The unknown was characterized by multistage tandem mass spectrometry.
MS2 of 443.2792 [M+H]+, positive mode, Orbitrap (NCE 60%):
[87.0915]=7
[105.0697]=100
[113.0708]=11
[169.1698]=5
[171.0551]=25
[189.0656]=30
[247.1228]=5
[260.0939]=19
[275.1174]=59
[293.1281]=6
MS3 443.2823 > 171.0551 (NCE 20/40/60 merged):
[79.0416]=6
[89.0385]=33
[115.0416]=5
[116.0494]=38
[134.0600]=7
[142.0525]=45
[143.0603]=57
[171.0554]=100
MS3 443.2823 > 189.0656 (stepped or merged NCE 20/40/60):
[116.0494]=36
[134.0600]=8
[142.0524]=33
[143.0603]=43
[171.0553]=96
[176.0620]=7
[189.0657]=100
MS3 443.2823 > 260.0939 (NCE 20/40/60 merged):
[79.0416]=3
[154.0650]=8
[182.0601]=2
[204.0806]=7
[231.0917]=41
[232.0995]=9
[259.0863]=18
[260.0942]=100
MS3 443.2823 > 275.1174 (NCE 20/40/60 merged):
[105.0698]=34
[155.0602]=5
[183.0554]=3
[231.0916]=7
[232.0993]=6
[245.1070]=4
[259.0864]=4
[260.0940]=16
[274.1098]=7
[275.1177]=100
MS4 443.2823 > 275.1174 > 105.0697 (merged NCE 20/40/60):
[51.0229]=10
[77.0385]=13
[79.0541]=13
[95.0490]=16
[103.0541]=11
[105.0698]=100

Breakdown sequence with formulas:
C28H35N4O+ -(C18H28N2)-> C10H7N2O+
C28H35N4O+ -(C11H23N2)-> C17H12N2O+
C28H35N4O+ -(C10H20N2)-> C18H15N2O+ -(C10H6N2O)-> C8H9+
FORMULA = C28H34N4O
NAME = 1-CYCLOHEXYL-4-{1-[(4-METHYLPHENYL)METHYL]-4-(PYRIDIN-4-YL)-1H-PYRROLE-2-CARBONYL}PIPERAZINE
SMILES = Cc1ccc(Cn2cc(-c3ccncc3)cc2C(=O)N2CCN(C3CCCCC3)CC2)cc1
